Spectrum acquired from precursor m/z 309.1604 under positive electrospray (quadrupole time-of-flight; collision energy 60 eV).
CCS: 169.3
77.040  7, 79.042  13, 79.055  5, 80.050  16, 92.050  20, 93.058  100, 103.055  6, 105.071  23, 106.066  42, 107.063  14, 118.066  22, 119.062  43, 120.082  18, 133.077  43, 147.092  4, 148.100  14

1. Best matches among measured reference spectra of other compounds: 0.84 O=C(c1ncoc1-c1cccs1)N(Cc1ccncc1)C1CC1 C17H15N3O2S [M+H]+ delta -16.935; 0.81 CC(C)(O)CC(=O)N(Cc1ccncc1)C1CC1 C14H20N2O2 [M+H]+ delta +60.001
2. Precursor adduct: [M+H]+
3. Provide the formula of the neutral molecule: C19H20N2O2
4. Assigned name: N-cyclopropyl-N-[(pyridin-4-yl)methyl]-3,4-dihydro-2H-1-benzopyran-2-carboxamide
5. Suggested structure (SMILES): O=C(C1CCc2ccccc2O1)N(Cc1ccncc1)C1CC1
